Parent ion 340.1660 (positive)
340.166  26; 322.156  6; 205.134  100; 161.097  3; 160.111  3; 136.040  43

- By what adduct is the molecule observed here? [M+H]+
- Which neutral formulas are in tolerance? C19H21N3O3 (+1.3 ppm), C16H25ClF3NO (+3.1 ppm), C15H25F3NO2P (+3.6 ppm), C17H18FN7 (-6.0 ppm), C11H26ClN7OS (-6.1 ppm); 45 CHNOPSFCl formulas within 10 ppm
- What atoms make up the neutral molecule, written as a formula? C19H21N3O3
- Label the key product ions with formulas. 322.156 C19H20N3O2+; 205.134 C12H17N2O+; 136.040 C7H6NO2+
- Key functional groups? amide, lactam, benzene ring, pyridine
- In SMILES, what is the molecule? c1cc(O)nc(C)c1C(=O)NC1CCCN(Cc2ccccc2)C1=O
- Instrument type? Bruker timsTOF Pro 2
- Collision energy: 20 eV
- CCS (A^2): 185.8
